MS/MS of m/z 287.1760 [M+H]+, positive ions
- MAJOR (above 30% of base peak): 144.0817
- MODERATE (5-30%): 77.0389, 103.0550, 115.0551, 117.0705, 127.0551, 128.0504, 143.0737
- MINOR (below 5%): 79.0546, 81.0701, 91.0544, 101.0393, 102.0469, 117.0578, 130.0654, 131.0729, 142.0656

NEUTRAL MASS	286.1681
FORMULA	C17H22N2O2
FRAGMENTS	144.0817 C10H10N+; 143.0737 C10H9N+; 128.0504 C9H6N+; 115.0551 C9H7+; 77.0389 C6H5+
DIAGNOSTIC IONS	130.0654 = indolylmethyl (quinolinium), 77.0389 = phenyl
RDBE	8
SMILES	Cn1cc(CC(=O)NCCC2CCCO2)c2ccccc21
INSTRUMENT	Bruker timsTOF Pro 2
COLLISION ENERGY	60 eV
CCS	169.8
